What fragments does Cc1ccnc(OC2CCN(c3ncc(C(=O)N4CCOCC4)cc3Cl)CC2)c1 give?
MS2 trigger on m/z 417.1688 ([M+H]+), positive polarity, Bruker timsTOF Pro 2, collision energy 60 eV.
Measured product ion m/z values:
1) [82.030,7.8]
2) [111.996,9.6]
3) [139.991,12.0]
4) [167.002,9.8]
5) [169.017,100.0]
6) [195.033,12.2]
7) [254.070,66.4]
8) [280.085,13.8]
CCS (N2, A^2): 196.6
